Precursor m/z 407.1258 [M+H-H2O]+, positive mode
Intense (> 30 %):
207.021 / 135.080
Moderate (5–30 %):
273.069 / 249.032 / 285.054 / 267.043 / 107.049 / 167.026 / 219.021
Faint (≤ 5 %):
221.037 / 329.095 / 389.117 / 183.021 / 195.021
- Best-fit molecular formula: C21H25ClO7
- MS2 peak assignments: 329.095 C19H18ClO3+, 273.069 C16H14ClO2+, 267.043 C13H12ClO4+, 249.032 C13H10ClO3+, 207.021 C11H8ClO2+, 167.026 C9H8ClO+, 135.080 C9H11O+, 107.049 C7H7O+
- What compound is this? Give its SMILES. CCOc1ccc(Cc2cc(C3(O)OC(CO)C(O)C(O)C3O)ccc2Cl)cc1
- Annotated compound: Dapagliflozin impurity
- MS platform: Orbitrap ID-X
- Energy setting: NCE 20
